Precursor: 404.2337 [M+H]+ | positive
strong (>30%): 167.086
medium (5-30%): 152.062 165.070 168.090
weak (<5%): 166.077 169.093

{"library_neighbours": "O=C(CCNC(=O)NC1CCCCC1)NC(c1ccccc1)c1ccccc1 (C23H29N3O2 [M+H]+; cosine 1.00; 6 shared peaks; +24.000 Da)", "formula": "C25H29N3O2", "smiles": "CC(NC(=O)CN1CCN(C(c2ccccc2)c2ccccc2)CC1)c1ccco1", "instrument": "Bruker timsTOF Pro 2", "collision_energy": "40 eV", "ccs": "199.0"}
